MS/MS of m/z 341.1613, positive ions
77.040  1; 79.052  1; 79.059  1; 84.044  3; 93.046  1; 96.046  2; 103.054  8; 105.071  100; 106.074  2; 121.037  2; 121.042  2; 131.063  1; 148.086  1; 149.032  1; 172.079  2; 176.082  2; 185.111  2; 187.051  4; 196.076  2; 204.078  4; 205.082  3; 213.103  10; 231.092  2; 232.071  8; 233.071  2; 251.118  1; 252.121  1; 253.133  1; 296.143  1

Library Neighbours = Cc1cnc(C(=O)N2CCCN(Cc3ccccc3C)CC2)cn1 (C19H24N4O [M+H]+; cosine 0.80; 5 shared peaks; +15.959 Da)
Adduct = [M+H]+
Candidate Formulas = C11H26ClN6O2P (-0.9 ppm), C18H20N4O3 (+1.4 ppm), C10H25ClN8OS (-6.0 ppm), C13H18F2N8O (-9.2 ppm); 52 CHNOPSFCl formulas within 10 ppm
Formula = C18H20N4O3
Fragments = 213.103 C13H13N2O+, 204.078 C10H10N3O2+, 187.051 C10H7N2O2+, 105.071 C8H9+, 103.054 C8H7+
Name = 4-{1-[(4-methylphenyl)methyl]-5-oxopyrrolidine-2-amido}-1H-pyrrole-2-carboxamide
Smiles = Cc1ccc(CN2C(=O)CCC2C(=O)Nc2c[nH]c(C(N)=O)c2)cc1
Instrument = Bruker timsTOF Pro 2
Collision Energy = 40 eV
Ccs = 184.4
